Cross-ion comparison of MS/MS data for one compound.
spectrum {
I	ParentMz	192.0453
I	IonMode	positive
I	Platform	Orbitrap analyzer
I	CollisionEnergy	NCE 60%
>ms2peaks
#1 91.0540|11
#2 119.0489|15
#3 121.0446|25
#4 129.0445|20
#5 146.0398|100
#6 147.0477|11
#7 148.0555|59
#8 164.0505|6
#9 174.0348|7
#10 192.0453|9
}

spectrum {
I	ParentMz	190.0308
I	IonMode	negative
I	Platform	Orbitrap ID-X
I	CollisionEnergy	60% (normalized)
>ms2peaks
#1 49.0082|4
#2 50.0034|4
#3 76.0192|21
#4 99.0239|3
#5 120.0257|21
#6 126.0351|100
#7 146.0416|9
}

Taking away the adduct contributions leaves 191.0380 from 192.0453 as [M+H]+; 191.0381 from 190.0308 as [M-H]-.
{"formula": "C10H6FNO2", "fragments": "from the [M+H]+ precursor, 174.0348 C10H5FNO+; 164.0505 C9H7FNO+; 148.0555 C9H7FN+; 147.0477 C9H6FN+; 146.0398 C9H5FN+", "smiles": "C(=O)(O)c1cc(F)cc2ccncc12", "name": "6-fluoroisoquinoline-8-carboxylic acid"}
